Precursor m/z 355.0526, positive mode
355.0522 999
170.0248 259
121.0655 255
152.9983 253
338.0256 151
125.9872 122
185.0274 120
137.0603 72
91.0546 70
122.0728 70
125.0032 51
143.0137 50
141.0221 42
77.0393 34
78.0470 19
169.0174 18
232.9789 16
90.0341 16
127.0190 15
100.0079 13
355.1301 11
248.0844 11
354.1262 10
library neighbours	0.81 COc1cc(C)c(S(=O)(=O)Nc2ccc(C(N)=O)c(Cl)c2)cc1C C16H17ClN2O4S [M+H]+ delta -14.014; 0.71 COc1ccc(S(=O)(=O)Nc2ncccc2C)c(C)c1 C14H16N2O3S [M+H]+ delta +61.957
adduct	[M+H]+
candidate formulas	C9H19FO9S2 (-0.4 ppm), C11H18Cl2F2O6 (+1.3 ppm), C10H15N2O10P (-3.1 ppm), C15H15ClN2O4S (+3.4 ppm); 156 CHNOPSFCl formulas within 10 ppm
formula	C15H15ClN2O4S
precursor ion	C15H16ClN2O4S+
fragments	338.0256 C15H13ClNO4S+; 185.0274 C8H9O3S+; 121.0655 C8H9O+; 91.0546 C7H7+; 77.0393 C6H5+
groups	amide, methoxy, aniline nitrogen, sulfonamide, benzene ring, aryl chloride
smiles	c1(S(=O)(=O)Nc2ccc(C(N)=O)c(Cl)c2)ccc(OC)cc1C
name	2-chloro-4-(4-methoxy-2-methylbenzenesulfonamido)benzamide
instrument	Bruker timsTOF Pro 2
collision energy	20/40/60 eV combined
ccs	184.3
